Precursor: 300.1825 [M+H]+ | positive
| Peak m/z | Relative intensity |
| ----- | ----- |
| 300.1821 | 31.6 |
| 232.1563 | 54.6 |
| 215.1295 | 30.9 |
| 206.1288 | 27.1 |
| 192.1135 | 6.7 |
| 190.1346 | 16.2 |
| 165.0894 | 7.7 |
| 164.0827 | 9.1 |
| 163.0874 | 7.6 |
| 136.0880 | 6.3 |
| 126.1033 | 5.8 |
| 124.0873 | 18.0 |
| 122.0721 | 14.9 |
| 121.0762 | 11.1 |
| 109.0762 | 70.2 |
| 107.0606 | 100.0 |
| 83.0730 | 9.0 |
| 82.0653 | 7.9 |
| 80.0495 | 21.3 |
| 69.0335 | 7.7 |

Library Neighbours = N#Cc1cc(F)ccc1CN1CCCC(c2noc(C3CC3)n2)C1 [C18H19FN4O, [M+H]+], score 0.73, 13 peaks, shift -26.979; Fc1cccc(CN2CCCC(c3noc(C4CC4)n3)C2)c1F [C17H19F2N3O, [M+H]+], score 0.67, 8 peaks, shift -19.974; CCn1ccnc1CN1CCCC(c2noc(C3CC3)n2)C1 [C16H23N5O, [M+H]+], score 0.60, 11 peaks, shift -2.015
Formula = C16H21N5O
Fragments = 232.1563 C12H18N5+, 109.0762 C6H9N2+, 107.0606 C6H7N2+
Smiles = Cc1cnc(CN2CCCC(c3noc(C4CC4)n3)C2)cn1
Instrument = Bruker timsTOF Pro 2
Collision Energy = 40 eV
Ccs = 172.6
